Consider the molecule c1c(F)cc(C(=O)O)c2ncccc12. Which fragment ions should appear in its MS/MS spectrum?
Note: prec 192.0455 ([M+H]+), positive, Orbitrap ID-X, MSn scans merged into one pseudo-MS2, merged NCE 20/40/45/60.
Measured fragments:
51.0229;3.6
75.0228;8.6
83.0291;2.4
89.0385;5.0
98.0150;4.0
99.0228;14.8
100.0181;11.6
109.0447;6.7 (C7H6F+)
116.0494;3.7
126.0337;10.0 (C9H4N+)
135.0478;2.3
136.0556;5.8
144.0444;10.1 (C9H6NO+)
146.0400;47.3 (C9H5FN+)
164.0506;40.8 (C9H7FNO+)
174.0352;51.8 (C10H5FNO+)
192.0457;100.0 (C10H7FNO2+)
